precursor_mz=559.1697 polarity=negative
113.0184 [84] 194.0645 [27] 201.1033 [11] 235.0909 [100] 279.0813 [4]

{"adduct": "[2M-H]-", "formula": "C13H16N2O3S", "fragments": "235.0909 C12H15N2OS-, 113.0184 C4H5N2S-", "groups": "carboxylic acid, amide, thiazole", "smiles": "O=C(O)c1csc(CNC(=O)C2CC3CCC2C3)n1", "instrument": "Bruker timsTOF Pro 2", "collision_energy": "60 eV", "ccs": "230.5"}
